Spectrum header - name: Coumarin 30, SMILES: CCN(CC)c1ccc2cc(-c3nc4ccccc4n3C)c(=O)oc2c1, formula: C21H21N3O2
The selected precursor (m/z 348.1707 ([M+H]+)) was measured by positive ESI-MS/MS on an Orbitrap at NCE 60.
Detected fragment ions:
BIG PEAKS: 304.1080. MID-SIZE PEAKS: 318.1237, 348.1704, 276.1131, 290.1035. SMALL PEAKS: 260.1178, 289.0846.
